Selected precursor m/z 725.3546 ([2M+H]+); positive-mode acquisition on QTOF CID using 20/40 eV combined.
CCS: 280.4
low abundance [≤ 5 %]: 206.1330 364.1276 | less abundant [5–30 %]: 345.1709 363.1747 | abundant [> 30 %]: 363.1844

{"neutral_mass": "362.1743", "formula": "C21H22N4O2", "fragments": "345.1709 C21H21N4O+", "smiles": "CCCC(=O)Nc1cccc(NC(=O)c2cnn(-c3ccccc3)c2)c1C"}
